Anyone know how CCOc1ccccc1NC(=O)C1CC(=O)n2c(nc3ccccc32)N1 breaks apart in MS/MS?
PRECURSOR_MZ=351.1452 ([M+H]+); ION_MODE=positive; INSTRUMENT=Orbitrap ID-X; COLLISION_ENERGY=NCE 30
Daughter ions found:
134.0712[100%]
172.0395[8%]
186.0663[18%]
190.0500[30%]
200.0707[4%]
214.0614[4%]
218.0814[25%]
351.1451[19%]
